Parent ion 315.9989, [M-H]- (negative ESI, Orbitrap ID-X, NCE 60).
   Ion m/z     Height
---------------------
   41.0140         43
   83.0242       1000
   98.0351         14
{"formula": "C11H12ClN3O2S2", "fragments": "41.0140 CHN2-", "smiles": "CC(=O)NC1=NN(C(C)=O)C(C)(c2ccc(Cl)s2)S1"}
